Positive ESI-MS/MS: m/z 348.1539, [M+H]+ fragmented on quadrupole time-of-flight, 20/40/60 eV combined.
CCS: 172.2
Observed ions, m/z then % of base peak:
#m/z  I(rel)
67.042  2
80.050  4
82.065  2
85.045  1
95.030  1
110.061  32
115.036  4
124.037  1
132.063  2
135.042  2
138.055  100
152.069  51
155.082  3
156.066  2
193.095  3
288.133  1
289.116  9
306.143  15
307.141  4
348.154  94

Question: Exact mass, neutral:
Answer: 347.1457
Question: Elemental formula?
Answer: C15H20F3N3O3
Question: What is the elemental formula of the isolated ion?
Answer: C15H21F3N3O3+
Question: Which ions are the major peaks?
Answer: 306.143 C13H19F3N3O2+, 289.116 C13H16F3N2O2+, 152.069 C6H9F3N+, 138.055 C7H8NO2+, 110.061 C6H8NO+
Question: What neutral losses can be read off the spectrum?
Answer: C2H2O (ketene) to 306.143
Question: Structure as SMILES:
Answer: CCCc1nc(C(=O)N2CC(NC(C)=O)CCC2C(F)(F)F)co1
Question: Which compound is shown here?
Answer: N-[1-(2-propyl-1,3-oxazole-4-carbonyl)-6-(trifluoromethyl)piperidin-3-yl]acetamide
